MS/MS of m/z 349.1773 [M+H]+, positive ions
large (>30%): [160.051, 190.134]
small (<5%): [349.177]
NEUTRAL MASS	348.1699
FORMULA	C19H20N6O
GROUPS	urea, pyridine, pyrrolidine, imidazole
SMILES	c1cnc2ccc(NC(=O)N3Cc4cccnc4N4CCCC4C3)cn12
INSTRUMENT	Bruker timsTOF Pro 2
COLLISION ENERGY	20 eV
CCS	185.9
